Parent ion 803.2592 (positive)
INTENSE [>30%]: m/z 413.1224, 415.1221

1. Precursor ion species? [2M+Na]+
2. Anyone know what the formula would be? C20H23ClN2O4
3. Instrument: Bruker timsTOF Pro 2
4. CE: 20/40/60 eV combined
5. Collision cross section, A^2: 286.2
